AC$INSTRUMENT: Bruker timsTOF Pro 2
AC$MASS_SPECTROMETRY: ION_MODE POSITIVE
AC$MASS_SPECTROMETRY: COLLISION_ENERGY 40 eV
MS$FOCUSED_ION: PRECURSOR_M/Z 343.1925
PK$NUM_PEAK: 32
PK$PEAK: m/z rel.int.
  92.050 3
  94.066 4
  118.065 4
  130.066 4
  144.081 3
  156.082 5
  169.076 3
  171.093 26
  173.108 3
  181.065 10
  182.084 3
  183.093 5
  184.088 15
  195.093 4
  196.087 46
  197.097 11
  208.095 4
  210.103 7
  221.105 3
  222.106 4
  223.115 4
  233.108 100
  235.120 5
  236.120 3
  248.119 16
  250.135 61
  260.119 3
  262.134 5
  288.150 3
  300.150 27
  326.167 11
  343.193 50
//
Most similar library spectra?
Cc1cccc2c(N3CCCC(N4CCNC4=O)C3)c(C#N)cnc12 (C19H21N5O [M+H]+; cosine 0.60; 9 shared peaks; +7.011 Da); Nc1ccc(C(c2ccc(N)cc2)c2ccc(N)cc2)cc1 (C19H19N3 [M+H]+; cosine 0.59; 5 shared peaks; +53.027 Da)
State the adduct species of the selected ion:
[M+H]+
Which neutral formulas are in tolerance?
C19H23FN4O (-1.1 ppm), C22H22N4 (+2.3 ppm), C13H25F3N4O3 (-7.7 ppm), C15H27N4O3P (+9.2 ppm); 42 CHNOPSFCl formulas within 10 ppm
Chemical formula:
C22H22N4
Formula, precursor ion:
C22H23N4+
Annotated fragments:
326.167 C22H20N3+; 300.150 C20H18N3+; 250.135 C16H16N3+; 248.119 C16H14N3+; 233.108 C16H13N2+; 196.087 C12H10N3+; 184.088 C11H10N3+; 171.093 C11H11N2+
RDB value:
14
Name:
6-methyl-4-{4-[(pyridin-3-yl)methyl]piperidin-1-yl}quinoline-3-carbonitrile
Compound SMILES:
Cc1ccc2ncc(C#N)c(N3CCC(Cc4cccnc4)CC3)c2c1
